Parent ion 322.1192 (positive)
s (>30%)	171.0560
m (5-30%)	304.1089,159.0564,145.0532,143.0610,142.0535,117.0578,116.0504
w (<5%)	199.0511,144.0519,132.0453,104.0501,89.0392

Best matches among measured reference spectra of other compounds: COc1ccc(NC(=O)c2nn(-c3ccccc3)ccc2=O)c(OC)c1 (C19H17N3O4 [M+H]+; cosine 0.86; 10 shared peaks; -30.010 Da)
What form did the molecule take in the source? [M+H]+
Candidate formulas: C18H15N3O3 (+1.8 ppm), C11H23F3NO2PS (-6.2 ppm), C8H16ClF4N7 (+8.5 ppm); 52 CHNOPSFCl formulas within 10 ppm
Q: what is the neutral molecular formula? C18H15N3O3
Main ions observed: 171.0560 C10H7N2O+, 143.0610 C9H7N2+, 142.0535 C9H6N2+
What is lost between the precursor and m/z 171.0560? C8H9NO2
Give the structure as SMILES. COc1ccccc1NC(=O)c1nn(-c2ccccc2)ccc1=O
Putative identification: N-(2-methoxyphenyl)-4-oxo-1-phenyl-1,4-dihydropyridazine-3-carboxamide
Instrument: Bruker timsTOF Pro 2
Which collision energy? 40 eV
CCS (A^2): 173.1
